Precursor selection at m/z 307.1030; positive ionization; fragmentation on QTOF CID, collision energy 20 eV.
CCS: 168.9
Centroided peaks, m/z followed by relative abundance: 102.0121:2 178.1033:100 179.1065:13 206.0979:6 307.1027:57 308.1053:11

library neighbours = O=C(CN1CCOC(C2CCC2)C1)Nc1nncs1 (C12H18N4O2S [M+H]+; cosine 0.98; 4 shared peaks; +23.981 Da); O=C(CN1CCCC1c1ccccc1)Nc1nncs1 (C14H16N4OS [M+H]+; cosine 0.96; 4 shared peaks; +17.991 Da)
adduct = [M+H]+
candidate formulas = C14H15FN4OS (+2.2 ppm), C8H18Cl2F2N6 (+6.3 ppm), C18H17ClF2 (-9.7 ppm); 51 CHNOPSFCl formulas within 10 ppm
formula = C14H15FN4OS
fragments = 206.0979 C12H13FNO+, 178.1033 C11H13FN+
name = 2-(6-fluoro-1-methyl-1,2,3,4-tetrahydroisoquinolin-2-yl)-N-(1,3,4-thiadiazol-2-yl)acetamide
smiles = N(C(=O)CN1CCc2cc(F)ccc2C1C)c1nncs1
